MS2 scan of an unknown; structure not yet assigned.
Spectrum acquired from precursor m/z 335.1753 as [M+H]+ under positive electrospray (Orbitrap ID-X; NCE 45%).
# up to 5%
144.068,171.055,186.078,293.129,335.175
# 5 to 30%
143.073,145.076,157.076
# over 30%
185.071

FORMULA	C21H22N2O2
SMILES	Cc1ccc(C(C)C)c(OCC(=O)Nc2cccc3ncccc23)c1
